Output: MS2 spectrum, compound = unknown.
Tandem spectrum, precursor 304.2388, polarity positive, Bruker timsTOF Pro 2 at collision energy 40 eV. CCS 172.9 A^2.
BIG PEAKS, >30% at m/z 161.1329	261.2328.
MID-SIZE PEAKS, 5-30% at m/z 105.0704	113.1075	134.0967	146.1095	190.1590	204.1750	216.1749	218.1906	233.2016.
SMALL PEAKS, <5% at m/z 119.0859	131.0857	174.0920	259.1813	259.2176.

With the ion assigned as [M+H]+, the free molecule has mass 304.2388 - 1.0073 = 303.2315.
How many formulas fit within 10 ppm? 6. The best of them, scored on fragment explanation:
C18H29N3O +1.5 ppm, 100%
C15H30FN3O2 -2.2 ppm, 14%
C16H34NO2P -3.9 ppm, 8%
C11H26FN9 +6.6 ppm, 51%
The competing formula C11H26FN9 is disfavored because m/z 261.2328, explained by C18H29N3O as C17H29N2+, is not a subformula ion of it.
Fragment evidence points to C18H29N3O; deviation +1.5 ppm, 6 rings plus double bonds.
Top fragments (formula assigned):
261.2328 C17H29N2+, loss of isocyanic acid (CHNO)
233.2016 C15H25N2+, loss of C3H5NO
161.1329 C12H17+, loss of C6H13N3O
146.1095 C11H14+, loss of C7H16N3O
113.1075 C6H13N2+, loss of C12H17NO
Annotated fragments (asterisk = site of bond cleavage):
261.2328 *N1CCCN(CCc2ccc(C(C)(C)C)cc2)CC1
161.1329 *CCc1ccc(C(C)(C)C)cc1
146.1095 *Cc1ccc(C(C)(C)C)cc1
113.1075 *CN1CCCN(*)CC1
So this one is 4-[2-(4-tert-butylphenyl)ethyl]-1,4-diazepane-1-carboxamide, C18H29N3O, with SMILES CC(C)(C)c1ccc(CCN2CCCN(C(N)=O)CC2)cc1.
